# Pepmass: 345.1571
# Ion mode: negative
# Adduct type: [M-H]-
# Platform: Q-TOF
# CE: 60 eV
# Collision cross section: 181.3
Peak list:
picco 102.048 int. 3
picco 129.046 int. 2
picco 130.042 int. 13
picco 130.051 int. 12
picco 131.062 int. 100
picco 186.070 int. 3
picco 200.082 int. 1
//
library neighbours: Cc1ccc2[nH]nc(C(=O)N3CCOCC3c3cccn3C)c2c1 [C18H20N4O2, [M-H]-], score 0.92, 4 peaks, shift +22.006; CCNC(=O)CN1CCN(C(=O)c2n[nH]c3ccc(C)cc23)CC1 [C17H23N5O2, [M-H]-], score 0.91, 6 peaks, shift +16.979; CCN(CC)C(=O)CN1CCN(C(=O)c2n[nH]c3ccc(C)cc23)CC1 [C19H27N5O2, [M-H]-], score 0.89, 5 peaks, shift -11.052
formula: C17H22N4O4
fragments: 131.062 C8H7N2-, 130.051 C5H8NO3-, 130.042 C7H4N3-
smiles: Cc1ccc2[nH]nc(C(=O)N3CCOC(CN(C)CC(=O)O)C3)c2c1
